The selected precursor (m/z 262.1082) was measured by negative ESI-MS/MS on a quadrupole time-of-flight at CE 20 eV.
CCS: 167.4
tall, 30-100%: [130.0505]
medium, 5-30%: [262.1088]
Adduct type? [M-H]-. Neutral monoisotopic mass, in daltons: 263.1158. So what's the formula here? C14H17NO4. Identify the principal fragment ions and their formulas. 130.0505 C5H8NO3-. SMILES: C(C(=O)NC1CCOC1C(=O)O)c1ccc(C)cc1.
